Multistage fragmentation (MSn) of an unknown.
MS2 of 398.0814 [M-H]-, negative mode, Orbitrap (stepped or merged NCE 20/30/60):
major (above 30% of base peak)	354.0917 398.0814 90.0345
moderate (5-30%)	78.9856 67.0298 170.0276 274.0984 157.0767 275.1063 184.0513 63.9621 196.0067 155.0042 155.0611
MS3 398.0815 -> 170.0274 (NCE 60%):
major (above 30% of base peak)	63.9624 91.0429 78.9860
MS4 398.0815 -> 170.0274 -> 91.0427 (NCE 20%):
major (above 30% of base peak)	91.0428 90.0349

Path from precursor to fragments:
C19H16N3O5S- -(C12H8N2O3)-> C7H8NO2S- -(CH3O2S)-> C6H5N-
1. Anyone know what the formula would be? C19H17N3O5S
2. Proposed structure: CS(=O)(=O)c1cc(NC(=O)c2ccc(Cn3cccn3)cc2)cc(C(=O)O)c1
